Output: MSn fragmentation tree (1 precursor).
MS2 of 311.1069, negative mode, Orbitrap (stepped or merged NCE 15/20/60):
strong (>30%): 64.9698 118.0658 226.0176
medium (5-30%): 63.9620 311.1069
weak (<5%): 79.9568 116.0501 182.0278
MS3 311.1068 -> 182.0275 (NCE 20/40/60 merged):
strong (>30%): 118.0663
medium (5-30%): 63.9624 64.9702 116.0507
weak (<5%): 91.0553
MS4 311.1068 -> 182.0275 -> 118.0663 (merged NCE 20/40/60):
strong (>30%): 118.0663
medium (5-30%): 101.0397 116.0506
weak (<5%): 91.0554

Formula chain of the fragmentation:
C14H19N2O4S- -(C6H11NO2)-> C8H8NO2S- -(O2S)-> C8H8N-
adduct	[M-H]-
formula	C14H20N2O4S
smiles	CC1CCCN1S(=O)(=O)NC(Cc1ccccc1)C(=O)O
